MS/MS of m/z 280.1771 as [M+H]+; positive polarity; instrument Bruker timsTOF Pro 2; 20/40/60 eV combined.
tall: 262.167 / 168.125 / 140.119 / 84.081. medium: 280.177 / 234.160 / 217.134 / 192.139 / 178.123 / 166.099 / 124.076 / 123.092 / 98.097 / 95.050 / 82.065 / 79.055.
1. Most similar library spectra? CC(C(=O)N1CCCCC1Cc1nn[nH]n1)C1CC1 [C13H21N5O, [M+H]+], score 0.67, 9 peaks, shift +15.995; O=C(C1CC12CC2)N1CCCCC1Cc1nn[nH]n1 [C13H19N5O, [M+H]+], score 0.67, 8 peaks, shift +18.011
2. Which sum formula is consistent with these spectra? C13H21N5O2
3. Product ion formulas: 262.167 C13H20N5O+; 192.139 C12H18NO+; 178.123 C11H16NO+; 168.125 C7H14N5+; 124.076 C7H10NO+; 98.097 C6H12N+; 95.050 C6H7O+; 84.081 C5H10N+
4. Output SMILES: O=C(CC1(O)CCC1)N1CCCCC1Cc1nn[nH]n1
5. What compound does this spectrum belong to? 2-(1-hydroxycyclobutyl)-1-{2-[(2H-1,2,3,4-tetrazol-5-yl)methyl]piperidin-1-yl}ethan-1-one
